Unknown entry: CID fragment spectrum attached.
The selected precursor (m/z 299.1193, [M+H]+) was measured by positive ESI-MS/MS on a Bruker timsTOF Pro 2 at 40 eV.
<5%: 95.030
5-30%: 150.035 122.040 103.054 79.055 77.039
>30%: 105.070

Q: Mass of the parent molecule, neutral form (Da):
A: 298.1118
Q: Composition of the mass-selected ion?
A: C17H16FN2O2+
Q: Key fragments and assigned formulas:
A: 150.035 C8H5FNO+; 105.070 C8H9+; 103.054 C8H7+; 79.055 C6H7+; 77.039 C6H5+
Q: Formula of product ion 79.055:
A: C6H7+
Q: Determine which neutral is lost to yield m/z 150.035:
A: C9H11NO
Q: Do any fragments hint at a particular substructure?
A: 77.039 = phenyl
Q: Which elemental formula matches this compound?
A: C17H15FN2O2
Q: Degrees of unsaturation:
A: 11
Q: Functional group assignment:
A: amide; nitrile; benzene ring; aryl fluoride
Q: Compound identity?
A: 2-(4-cyano-2-fluorophenoxy)-N-[(2-methylphenyl)methyl]acetamide
Q: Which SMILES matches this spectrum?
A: Cc1ccccc1CNC(=O)COc1ccc(C#N)cc1F
